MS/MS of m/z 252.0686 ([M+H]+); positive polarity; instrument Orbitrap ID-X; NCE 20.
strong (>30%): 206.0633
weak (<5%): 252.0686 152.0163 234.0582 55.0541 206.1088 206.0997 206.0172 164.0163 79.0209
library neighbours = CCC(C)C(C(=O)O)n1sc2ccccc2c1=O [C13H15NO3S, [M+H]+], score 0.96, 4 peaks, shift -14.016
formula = C12H13NO3S
fragments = 206.0633 C11H12NOS+
neutral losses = CH2O2 (formic acid (or H2O + CO)) to 206.0633
smiles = OC(=O)C(C(C)C)n1sc2ccccc2c1=O
